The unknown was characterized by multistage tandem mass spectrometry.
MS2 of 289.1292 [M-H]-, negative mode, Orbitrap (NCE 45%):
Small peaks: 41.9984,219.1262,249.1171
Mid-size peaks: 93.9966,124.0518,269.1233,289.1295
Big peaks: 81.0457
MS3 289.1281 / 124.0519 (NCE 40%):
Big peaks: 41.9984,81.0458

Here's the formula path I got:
C12H16F3N4O-, minus C7H10F3N gives C5H6N3O-
Formula	C12H17F3N4O
Smiles	Cc1ncc(C(=O)NC2CCN(CC(F)(F)F)CC2)[nH]1
